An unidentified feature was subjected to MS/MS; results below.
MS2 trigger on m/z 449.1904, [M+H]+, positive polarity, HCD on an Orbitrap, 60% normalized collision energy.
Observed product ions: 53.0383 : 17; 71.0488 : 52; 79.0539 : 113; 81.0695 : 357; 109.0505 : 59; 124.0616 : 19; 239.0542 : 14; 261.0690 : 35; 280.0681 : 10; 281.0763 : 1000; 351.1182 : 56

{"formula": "C21H23F3N6O2", "name": "Tanzisertib", "smiles": "OC1CCC(Nc2ncc3nc(Nc4c(F)cc(F)cc4F)n(C4CCOC4)c3n2)CC1"}
